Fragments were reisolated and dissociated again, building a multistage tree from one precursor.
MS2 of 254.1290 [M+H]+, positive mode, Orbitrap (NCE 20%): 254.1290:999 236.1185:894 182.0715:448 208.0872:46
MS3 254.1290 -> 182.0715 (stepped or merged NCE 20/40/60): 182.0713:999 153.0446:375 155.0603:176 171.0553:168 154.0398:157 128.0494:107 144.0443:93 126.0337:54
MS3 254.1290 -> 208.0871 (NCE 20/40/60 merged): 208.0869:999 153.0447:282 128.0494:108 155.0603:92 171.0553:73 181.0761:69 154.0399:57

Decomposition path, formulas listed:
C15H16N3O+ -(C4H8O)-> C11H8N3+
C15H16N3O+ -(C2H6O)-> C13H10N3+
formula	C15H15N3O
smiles	N#Cc1cc2ccccc2nc1N1CCC(O)CC1
